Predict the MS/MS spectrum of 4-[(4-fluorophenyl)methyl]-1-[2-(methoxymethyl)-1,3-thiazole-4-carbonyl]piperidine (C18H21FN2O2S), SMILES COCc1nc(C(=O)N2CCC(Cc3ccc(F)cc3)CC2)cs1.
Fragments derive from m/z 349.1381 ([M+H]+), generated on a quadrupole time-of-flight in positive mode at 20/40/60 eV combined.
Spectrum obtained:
**s, > 30 %** 156.0123 [C6H6NO2S+] 317.1128 [C17H18FN2OS+] 349.1388 [C18H22FN2O2S+]
**m, 5–30 %** 98.0068 126.0017 192.1194 [C12H15FN+]
**w, ≤ 5 %** 109.0459 [C7H6F+] 147.0610 [C10H8F+] 174.0228 259.1249
Collision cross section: 186.2
